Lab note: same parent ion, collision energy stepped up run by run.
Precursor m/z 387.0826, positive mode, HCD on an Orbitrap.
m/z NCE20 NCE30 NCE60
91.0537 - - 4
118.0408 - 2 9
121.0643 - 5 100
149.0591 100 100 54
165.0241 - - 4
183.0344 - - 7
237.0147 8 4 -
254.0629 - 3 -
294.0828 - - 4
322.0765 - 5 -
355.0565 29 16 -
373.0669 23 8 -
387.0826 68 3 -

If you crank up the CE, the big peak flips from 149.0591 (C9H9O2+) to 121.0643 (C8H9O+).
adduct	[M+H]+
fragments	373.0669 C18H17N2O3S2+, 355.0565 C18H15N2O2S2+, 149.0591 C9H9O2+, 121.0643 C8H9O+
formula	C19H18N2O3S2
smiles	COC(=O)c1ccc(CSc2nc3sc4c(c3c(=O)n2C)CCC4)cc1
